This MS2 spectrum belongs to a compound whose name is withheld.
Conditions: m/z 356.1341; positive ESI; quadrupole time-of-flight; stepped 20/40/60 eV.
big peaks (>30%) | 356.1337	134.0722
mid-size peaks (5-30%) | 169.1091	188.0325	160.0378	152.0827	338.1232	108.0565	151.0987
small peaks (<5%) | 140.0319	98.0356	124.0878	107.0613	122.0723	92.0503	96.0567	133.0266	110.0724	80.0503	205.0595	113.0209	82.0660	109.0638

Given [M+H]+, one obtains M = 356.1341 - 1.0073 = 355.1268 Da.
Taking C15H16F3N5O2 from the 73 candidates at 10 ppm (+3.4 ppm error, RDBE 9).
Fragment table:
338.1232 C15H15F3N5O+, loss of water (H2O)
188.0325 C8H5F3NO+, loss of C7H12N4O
160.0378 C7H5F3N+, loss of C8H12N4O2
It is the C15H16F3N5O2 compound drawn as O=C(Cc1cnccc1C(F)(F)F)NCC1CCC(c2ncn[nH]2)O1.
